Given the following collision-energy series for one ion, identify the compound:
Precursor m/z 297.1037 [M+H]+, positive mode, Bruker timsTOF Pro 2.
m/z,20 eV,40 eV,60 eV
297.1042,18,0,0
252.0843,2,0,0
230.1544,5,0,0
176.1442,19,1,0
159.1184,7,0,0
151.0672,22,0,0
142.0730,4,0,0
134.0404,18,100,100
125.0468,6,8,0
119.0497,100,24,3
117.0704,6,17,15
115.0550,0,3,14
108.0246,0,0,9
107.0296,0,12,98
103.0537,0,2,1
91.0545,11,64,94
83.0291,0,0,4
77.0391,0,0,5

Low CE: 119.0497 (C8H7O+) most intense. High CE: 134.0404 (C8H5FN+) most intense.
FRAGMENTS: 151.0672 C8H8FN2+; 134.0404 C8H5FN+; 119.0497 C8H7O+; 107.0296 C7H4F+; 91.0545 C7H7+
FORMULA: C17H13FN2O2
SMILES: N#Cc1ccc(CNC(=O)C2COc3ccccc32)c(F)c1
